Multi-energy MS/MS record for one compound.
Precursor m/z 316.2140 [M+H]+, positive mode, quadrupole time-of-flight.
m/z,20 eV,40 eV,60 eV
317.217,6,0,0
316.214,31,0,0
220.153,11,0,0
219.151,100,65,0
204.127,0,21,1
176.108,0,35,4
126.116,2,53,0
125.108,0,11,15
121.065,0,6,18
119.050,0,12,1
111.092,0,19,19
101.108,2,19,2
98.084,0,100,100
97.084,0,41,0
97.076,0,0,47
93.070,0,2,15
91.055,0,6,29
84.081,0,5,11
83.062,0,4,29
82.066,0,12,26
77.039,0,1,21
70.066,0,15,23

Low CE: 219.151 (C13H19N2O+) most intense. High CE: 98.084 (C5H10N2+) most intense.
Annotate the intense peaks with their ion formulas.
219.151 C13H19N2O+, 204.127 C10H14N5+, 176.108 C11H14NO+, 126.116 C7H14N2+, 125.108 C7H13N2+, 121.065 C8H9O+, 119.050 C8H7O+, 111.092 C6H11N2+
Determine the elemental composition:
C17H25N5O
Propose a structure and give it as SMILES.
Cc1nnc(CN2CCN(CCOc3ccccc3)CC2)n1C
Assigned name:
1-[(4,5-dimethyl-4H-1,2,4-triazol-3-yl)methyl]-4-(2-phenoxyethyl)piperazine
